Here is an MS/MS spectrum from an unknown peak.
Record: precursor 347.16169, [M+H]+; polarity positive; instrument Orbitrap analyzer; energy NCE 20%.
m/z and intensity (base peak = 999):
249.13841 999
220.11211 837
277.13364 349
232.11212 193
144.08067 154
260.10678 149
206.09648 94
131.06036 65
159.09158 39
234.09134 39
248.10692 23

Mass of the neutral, [M+H]+ basis: 347.16169 - 1.0073 = 346.1544 Da
Even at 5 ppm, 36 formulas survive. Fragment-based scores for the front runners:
C19H18N6O +0.6 ppm, 100%
C11H19F5N6O +1.0 ppm, 91%
C16H19FN6O2 -2.7 ppm, 99%
C17H23N4O2P -4.2 ppm, 91%
C14H18F4N6 +4.4 ppm, 81%
Given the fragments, C19H18N6O is the most plausible formula (+0.6 ppm; RDBE 14).
Subformula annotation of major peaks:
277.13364 C18H17N2O+, loss of CH2N4
260.10678 C18H14NO+, loss of CH5N5
249.13841 C17H17N2+, loss of C2H2N4O
159.09158 C10H11N2+, loss of C9H8N4O
144.08067 C10H10N+, loss of C9H9N5O
Fragment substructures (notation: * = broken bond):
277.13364 *C(C(=O)NCCc1c[nH]c2ccccc12)c1ccccc1
159.09158 *NCCc1c[nH]c2ccccc12
144.08067 *CCc1c[nH]c2ccccc12
Spectrum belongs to EiM08-18158 (C19H18N6O); structure given as O=C(NCCc1c[nH]c2ccccc12)C(c1ccccc1)n1cnnn1.
